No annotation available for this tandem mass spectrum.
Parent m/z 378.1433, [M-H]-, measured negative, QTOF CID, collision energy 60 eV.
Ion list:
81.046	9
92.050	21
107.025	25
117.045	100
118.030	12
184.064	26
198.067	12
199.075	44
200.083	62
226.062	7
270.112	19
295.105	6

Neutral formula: C19H20F3N3O2. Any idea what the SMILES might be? Cc1cc(=O)[nH]c(-c2ccc(NC(=O)C3CCCC(C(F)(F)F)C3)cc2)n1.
